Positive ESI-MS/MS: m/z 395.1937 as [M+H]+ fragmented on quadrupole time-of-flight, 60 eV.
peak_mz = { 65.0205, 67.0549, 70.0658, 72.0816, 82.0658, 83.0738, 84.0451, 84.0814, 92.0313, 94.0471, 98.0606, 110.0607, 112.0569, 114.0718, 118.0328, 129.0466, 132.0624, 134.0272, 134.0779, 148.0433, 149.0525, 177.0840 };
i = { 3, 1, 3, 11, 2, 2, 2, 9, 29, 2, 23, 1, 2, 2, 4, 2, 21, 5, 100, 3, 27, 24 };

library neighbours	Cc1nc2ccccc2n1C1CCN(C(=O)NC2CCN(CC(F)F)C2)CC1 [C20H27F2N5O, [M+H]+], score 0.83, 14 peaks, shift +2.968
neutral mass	394.1850
formula	C16H28F2N4O3S
diagnostic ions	84.0814 = tetrahydropyridinium (piperidine type)
smiles	O=C(NC1CCN(CC(F)F)C1)N1CCC(S(=O)(=O)N2CCCC2)CC1
name	N-[1-(2,2-difluoroethyl)pyrrolidin-3-yl]-4-(pyrrolidine-1-sulfonyl)piperidine-1-carboxamide
